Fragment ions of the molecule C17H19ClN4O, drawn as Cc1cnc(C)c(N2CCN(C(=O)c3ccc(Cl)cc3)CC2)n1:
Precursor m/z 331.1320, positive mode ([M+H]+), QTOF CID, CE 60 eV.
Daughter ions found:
# strong
111.0003, 138.9954
# medium
75.0231, 109.0768, 136.0876, 148.0873
Ion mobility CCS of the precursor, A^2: 176.6
